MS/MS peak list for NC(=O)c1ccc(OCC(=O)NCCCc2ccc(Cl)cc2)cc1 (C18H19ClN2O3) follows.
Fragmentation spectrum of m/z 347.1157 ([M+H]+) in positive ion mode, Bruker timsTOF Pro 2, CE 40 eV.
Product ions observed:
73.052 20% [C3H7NO+] | 77.039 37% [C6H5+] | 79.054 34% [C6H7+] | 95.049 19% [C6H7O+] | 103.018 44% [C7H3O+] | 107.049 88% [C7H7O+] | 117.070 41% [C9H9+] | 120.045 50% [C7H6NO+] | 121.029 100% [C7H5O2+] | 125.016 74% [C7H6Cl+] |
133.029 23% [C8H5O2+] | 138.055 69% [C7H8NO2+] | 139.031 79% [C8H8Cl+] | 150.056 59% [C8H8NO2+]
